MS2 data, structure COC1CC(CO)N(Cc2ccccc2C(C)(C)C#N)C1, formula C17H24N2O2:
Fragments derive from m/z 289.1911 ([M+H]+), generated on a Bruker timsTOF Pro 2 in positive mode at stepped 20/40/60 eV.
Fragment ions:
91.0544 : 25 = C7H7+ / 115.0545 : 17 = C9H7+ / 116.0580 : 14 / 117.0575 : 10 = C8H7N+ / 131.0858 : 19 = C10H11+ /
143.0733 : 34 = C10H9N+ / 158.0967 : 54 = C11H12N+ / 289.1917 : 100 = C17H25N2O2+
